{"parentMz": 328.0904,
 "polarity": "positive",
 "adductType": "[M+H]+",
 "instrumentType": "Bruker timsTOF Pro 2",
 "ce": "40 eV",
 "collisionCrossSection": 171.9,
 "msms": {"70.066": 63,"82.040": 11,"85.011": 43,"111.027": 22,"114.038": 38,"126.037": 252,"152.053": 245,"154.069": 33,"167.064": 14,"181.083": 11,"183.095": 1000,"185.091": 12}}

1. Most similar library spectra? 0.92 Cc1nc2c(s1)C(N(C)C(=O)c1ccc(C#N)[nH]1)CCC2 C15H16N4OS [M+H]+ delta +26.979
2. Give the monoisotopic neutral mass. 327.0824
3. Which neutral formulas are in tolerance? C16H16ClF2NO2 (-2.0 ppm), C12H17N5O2S2 (+2.3 ppm), C10H17NO11 (+9.1 ppm); 71 CHNOPSFCl formulas within 10 ppm
4. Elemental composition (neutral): C12H17N5O2S2
5. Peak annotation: 183.095 C9H15N2S+, 152.053 C8H10NS+, 126.037 C6H8NS+
6. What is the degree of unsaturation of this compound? 7
7. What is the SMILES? Cc1nc2c(s1)C(N(C)S(=O)(=O)c1cn(C)nn1)CCC2
